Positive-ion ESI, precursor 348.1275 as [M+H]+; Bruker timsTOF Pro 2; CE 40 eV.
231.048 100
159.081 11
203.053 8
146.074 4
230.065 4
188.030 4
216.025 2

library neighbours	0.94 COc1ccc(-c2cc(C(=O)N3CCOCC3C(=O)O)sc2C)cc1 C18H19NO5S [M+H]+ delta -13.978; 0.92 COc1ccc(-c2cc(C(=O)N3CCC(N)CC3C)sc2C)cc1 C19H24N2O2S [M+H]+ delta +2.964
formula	C18H21NO4S
groups	amide; alcohol; methoxy; benzene ring; thiophene
smiles	c1cc(-c2cc(C(=O)NC3(CO)CCOC3)sc2C)ccc1OC
